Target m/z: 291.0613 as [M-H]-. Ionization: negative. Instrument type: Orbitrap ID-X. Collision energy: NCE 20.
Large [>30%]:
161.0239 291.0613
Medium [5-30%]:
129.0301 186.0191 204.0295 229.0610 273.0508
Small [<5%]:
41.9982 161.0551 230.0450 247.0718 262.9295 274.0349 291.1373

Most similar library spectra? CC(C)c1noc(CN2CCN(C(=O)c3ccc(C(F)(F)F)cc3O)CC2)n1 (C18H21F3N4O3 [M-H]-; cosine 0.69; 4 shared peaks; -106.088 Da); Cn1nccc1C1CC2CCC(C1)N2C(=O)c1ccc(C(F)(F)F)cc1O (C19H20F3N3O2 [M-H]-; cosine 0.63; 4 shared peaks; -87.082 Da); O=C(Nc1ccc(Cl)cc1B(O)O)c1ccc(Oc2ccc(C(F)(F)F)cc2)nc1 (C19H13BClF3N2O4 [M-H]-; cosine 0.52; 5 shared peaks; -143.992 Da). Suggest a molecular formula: C13H12N2O6. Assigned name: HADA. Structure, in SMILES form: NC(CNC(=O)c1cc2ccc(O)cc2oc1=O)C(=O)O.
